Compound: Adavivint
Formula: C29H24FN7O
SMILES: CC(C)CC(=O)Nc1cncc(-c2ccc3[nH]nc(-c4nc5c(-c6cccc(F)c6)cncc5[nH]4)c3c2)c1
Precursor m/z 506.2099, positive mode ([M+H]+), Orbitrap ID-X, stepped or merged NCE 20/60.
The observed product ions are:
**HIGH [>30%]** 506.210, 422.153
**MID [5-30%]** 421.145, 394.142, 393.138, 377.120, 366.128, 181.076, 57.070
**LOW [<5%]** 478.204, 462.147, 395.139, 378.127, 91.054
